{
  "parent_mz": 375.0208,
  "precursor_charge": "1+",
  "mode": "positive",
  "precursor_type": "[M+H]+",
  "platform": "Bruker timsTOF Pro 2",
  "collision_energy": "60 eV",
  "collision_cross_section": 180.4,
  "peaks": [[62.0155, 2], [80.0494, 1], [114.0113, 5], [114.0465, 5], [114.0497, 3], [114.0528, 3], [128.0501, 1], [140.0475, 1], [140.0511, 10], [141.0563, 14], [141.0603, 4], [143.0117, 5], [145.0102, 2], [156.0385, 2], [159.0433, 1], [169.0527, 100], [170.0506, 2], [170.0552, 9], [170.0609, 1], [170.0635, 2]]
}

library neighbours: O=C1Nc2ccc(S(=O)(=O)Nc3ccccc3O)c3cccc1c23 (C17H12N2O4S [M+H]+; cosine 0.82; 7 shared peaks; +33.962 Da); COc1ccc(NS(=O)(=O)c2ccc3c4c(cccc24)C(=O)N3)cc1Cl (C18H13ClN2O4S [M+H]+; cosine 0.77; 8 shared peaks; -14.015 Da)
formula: C17H11ClN2O4S
fragments: 140.0511 C10H6N+, 114.0113 C5H5ClN+
groups: lactam, phenol, aniline nitrogen, sulfonamide, benzene ring, aryl chloride
smiles: O=C1Nc2ccc(S(=O)(=O)Nc3cc(Cl)ccc3O)c3cccc1c23
